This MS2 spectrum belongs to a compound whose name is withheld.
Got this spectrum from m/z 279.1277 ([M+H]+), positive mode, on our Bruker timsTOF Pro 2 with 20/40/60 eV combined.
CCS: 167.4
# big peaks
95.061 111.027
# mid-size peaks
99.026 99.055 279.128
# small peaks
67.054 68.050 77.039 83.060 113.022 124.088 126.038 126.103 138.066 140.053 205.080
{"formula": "C13H18N4OS", "smiles": "Cc1ccsc1CNC(=O)N(C)Cc1cnn(C)c1"}
